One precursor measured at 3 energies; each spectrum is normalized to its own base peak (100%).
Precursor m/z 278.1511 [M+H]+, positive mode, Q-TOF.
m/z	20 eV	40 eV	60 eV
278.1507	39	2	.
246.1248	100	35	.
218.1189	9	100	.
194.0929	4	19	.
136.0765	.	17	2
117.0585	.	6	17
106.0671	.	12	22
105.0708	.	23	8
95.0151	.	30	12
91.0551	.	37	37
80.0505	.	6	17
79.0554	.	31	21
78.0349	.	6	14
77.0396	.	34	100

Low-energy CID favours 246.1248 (C13H16N3O2+), whereas high-energy CID favours 77.0396 (C6H5+).
FRAGMENTS	246.1248 C13H16N3O2+; 194.0929 C9H12N3O2+; 106.0671 C7H8N+; 105.0708 C8H9+; 91.0551 C7H7+; 80.0505 C5H6N+; 79.0554 C6H7+; 78.0349 C5H4N+
FORMULA	C14H19N3O3
SMILES	COC(=O)c1ccc(N2CC(C)OC(C3CC3)C2)nn1
